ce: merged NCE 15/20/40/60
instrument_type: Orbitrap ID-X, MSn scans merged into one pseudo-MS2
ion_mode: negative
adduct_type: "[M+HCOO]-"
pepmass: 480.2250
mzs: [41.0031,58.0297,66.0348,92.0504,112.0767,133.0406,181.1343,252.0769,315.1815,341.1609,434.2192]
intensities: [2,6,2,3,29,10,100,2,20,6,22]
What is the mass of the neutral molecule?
435.2270
What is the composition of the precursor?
C25H30N5O5-
Identify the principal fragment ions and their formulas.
434.2192 C24H28N5O3-; 315.1815 C17H23N4O2-; 181.1343 C10H17N2O-; 133.0406 C7H5N2O-; 112.0767 C6H10NO-
Calculated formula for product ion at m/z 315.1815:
C17H23N4O2-
What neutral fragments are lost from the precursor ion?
CH2O2 (formic acid from the adduct) to 434.2192
Which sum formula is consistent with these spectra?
C24H29N5O3
Total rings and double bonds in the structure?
13
Which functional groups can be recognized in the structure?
amide; urea; benzene ring; piperidine
Title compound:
N3-(CYCLOPROPYLMETHYL)-N1-{4-[(PHENYLCARBAMOYL)AMINO]PHENYL}PIPERIDINE-1,3-DICARBOXAMIDE
Propose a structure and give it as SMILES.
O=C(Nc1ccccc1)Nc1ccc(NC(=O)N2CCCC(C(=O)NCC3CC3)C2)cc1
